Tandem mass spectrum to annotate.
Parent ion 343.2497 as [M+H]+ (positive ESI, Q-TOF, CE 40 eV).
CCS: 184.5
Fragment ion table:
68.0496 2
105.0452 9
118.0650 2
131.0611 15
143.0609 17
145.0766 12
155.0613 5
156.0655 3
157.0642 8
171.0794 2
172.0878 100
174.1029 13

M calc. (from [M+H]+): 343.2497 - 1.0073 = 342.2424 Da
15 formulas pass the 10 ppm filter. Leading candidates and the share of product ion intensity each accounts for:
C20H30N4O +1.3 ppm, 98%
C17H31FN4O2 -2.0 ppm, 3%
C10H28F2N10O +2.5 ppm, 7%
C15H30F4N4 +5.2 ppm, 5%
C13H27FN10 +5.9 ppm, 12%
Record: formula C20H30N4O; mass accuracy +1.3 ppm; RDBE 8; chosen by fragment support.
Fragment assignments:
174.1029 C10H12N3+, loss of C10H19NO
172.0878 C10H10N3+, loss of C10H21NO
155.0613 C10H7N2+, loss of C10H24N2O
145.0766 C9H9N2+, loss of C11H22N2O
143.0609 C9H7N2+, loss of C11H24N2O
131.0611 C8H7N2+, loss of C12H24N2O
105.0452 C6H5N2+, loss of C14H26N2O
Parts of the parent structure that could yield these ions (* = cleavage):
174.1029 *Cc1cn(C)nc1-c1cccnc1
172.0878 *Cc1cn(C)nc1-c1cccnc1
Final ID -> CCC(CC)C1CC(NCc2cn(C)nc2-c2cccnc2)CCO1 | C20H30N4O
